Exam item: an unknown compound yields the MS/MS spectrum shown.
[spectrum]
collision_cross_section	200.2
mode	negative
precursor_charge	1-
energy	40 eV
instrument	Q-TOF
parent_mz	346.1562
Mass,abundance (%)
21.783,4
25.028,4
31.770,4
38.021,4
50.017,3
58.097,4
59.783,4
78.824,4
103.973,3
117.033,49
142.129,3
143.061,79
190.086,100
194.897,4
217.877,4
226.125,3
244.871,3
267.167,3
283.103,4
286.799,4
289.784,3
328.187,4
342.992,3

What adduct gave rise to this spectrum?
[M-H]-
Calculate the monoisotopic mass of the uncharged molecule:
347.1634
Best-matching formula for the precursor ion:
C21H20N3O2-
Which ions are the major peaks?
143.061 C9H7N2-, 50.017 C4H2-
m/z 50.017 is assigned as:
C4H2-
Which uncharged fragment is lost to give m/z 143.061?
C12H13NO2
What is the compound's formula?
C21H21N3O2
Unsaturation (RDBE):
13
Substructures:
amide; methoxy; benzene ring; imidazole
Annotated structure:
COc1ccccc1C1CC1C(=O)NCc1ncc(-c2ccccc2)[nH]1
